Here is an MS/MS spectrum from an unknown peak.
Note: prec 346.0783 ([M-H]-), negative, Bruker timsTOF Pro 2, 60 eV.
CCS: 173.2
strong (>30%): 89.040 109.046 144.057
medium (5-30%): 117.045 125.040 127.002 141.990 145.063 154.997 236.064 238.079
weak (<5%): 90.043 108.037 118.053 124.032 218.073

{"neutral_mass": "347.0852", "precursor_ion": "C15H13FN5O2S-", "formula": "C15H14FN5O2S", "smiles": "Cc1c(F)cccc1S(=O)(=O)Nc1cc(-n2cnnn2)ccc1C"}
